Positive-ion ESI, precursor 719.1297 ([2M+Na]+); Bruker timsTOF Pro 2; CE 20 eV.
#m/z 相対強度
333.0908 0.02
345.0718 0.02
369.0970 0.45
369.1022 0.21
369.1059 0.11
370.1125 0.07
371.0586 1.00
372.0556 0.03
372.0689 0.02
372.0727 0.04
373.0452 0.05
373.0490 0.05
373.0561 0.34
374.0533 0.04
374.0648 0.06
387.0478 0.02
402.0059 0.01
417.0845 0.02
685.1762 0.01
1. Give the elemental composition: C14H18ClFN2O3S
